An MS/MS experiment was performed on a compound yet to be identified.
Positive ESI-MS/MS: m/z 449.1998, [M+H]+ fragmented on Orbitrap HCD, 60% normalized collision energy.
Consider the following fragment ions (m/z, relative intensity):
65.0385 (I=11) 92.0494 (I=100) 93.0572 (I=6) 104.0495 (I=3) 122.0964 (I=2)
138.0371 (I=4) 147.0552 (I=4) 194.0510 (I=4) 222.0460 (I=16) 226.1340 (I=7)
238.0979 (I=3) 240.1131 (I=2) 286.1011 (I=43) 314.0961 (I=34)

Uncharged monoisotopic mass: 448.1933. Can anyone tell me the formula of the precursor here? C25H29N4O2S+. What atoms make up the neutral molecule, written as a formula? C25H28N4O2S. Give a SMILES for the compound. Cc1cc(C)c(NC(=O)CSc2nc(=O)n(Cc3ccncc3)c3c2CCCC3)c(C)c1.
